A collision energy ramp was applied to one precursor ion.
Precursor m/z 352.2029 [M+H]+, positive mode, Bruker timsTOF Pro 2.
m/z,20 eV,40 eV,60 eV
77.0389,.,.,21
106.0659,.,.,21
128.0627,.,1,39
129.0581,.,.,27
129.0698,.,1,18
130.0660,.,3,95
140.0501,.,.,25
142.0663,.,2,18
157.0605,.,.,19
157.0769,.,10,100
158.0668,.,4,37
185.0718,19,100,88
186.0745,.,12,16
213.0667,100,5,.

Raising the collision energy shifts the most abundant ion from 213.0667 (C12H9N2O2+) to 157.0769 (C10H9N2+).
Q: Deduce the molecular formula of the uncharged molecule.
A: C21H25N3O2
Q: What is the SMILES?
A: O=C(Cn1nc(-c2ccccc2)ccc1=O)NCCC1CC2CCC1C2
